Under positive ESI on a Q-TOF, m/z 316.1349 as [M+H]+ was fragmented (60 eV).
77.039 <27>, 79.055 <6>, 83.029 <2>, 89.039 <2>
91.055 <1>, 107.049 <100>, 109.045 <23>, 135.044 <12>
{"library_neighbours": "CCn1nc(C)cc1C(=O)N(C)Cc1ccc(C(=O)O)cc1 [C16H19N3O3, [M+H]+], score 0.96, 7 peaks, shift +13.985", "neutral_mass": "315.1271", "formula": "C18H18FNO3", "fragments": "135.044 C8H7O2+, 109.045 C7H6F+, 107.049 C7H7O+, 77.039 C6H5+", "diagnostic_ions": "109.045 = fluorobenzyl, 77.039 = phenyl", "smiles": "CC(Cc1cccc(F)c1)C(=O)NCc1ccc(C(=O)O)cc1"}
